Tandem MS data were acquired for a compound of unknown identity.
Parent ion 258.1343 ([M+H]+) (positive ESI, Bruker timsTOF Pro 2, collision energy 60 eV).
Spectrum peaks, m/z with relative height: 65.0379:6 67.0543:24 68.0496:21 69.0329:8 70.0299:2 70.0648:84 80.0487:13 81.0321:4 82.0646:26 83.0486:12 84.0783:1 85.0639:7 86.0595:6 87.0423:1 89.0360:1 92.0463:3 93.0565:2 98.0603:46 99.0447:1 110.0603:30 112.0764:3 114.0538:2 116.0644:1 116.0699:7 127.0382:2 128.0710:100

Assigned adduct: [M+H]+. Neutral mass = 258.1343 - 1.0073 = 257.1270 Da.
Mass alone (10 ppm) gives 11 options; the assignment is C12H19NO5, error +2.7 ppm, RDBE 4.
Candidate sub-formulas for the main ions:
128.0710 C6H10NO2+, loss of C6H10O3
110.0603 C6H8NO+, loss of C6H12O4
98.0603 C5H8NO+, loss of C7H12O4
82.0646 C5H8N+, loss of C7H12O5
70.0648 C4H8N+, loss of C8H12O5; pyrrolinium (proline/pyrrolidine immonium)
Interpreted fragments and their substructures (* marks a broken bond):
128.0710 *OCC(=O)N1CCC(*)C1
110.0603 *CC(=O)N1CCC(*)C1
70.0648 *C1CCN(*)C1
The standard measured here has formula C12H19NO5 and structure C(OCC1CCCO1)C(=O)N1CCC(C(=O)O)C1.
